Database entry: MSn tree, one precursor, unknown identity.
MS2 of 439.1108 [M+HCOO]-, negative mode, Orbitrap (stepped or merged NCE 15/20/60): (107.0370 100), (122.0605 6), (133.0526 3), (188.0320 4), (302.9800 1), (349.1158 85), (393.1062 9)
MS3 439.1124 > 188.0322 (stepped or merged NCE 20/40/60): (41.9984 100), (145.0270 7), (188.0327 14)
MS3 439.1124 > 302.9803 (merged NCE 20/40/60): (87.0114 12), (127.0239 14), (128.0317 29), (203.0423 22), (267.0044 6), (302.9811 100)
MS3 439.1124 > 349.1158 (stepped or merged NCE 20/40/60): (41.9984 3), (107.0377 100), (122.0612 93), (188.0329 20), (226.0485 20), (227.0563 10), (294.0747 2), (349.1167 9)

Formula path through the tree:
C20H18F3N2O6- -(C9H14FNO6)-> C11H4F2N-
C20H18F3N2O6- -(C2H2O4)-> C18H16F3N2O2-
{"formula": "C19H17F3N2O4", "smiles": "COc1ccc(N2CC(CNC(=O)c3cccc(C(F)(F)F)c3)OC2=O)cc1"}
